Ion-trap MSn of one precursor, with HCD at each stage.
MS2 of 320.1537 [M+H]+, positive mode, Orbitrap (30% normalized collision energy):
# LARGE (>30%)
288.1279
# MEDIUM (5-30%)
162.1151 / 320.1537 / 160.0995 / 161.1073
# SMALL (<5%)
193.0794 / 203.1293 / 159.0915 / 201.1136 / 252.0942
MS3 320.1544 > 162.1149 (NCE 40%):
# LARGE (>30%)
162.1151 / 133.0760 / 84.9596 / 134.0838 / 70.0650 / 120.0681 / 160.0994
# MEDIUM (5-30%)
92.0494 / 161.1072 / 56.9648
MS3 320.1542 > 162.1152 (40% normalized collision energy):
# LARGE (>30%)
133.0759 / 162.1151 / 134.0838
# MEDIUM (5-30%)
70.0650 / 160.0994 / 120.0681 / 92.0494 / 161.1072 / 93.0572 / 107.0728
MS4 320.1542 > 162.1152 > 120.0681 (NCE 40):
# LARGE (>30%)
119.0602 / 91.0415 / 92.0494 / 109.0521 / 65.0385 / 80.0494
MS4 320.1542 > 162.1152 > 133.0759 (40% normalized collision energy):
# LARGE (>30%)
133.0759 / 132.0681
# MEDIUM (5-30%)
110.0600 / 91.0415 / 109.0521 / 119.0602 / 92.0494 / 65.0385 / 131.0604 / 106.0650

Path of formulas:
C15H22N5OS+ -(C5H8N3OS)-> C10H14N2+ -(C3H6)-> C7H8N2+
C15H22N5OS+ -(C5H8N3OS)-> C10H14N2+ -(C2H5)-> C8H9N2+
Question: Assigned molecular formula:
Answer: C15H21N5OS
Question: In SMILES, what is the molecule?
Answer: COC(C)c1nsc(NCc2ccnc(N3CCCC3)c2)n1
